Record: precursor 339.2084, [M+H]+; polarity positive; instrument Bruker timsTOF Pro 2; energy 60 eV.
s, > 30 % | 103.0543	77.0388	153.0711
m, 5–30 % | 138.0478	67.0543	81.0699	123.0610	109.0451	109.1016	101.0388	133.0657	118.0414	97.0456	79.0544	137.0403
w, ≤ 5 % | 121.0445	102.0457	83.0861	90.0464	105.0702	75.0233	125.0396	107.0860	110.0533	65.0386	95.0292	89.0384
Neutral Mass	338.2006
Formula	C18H27FN2O3
Smiles	COc1cccc(F)c1C(C)NC(=O)NCC1CCOC1C(C)C
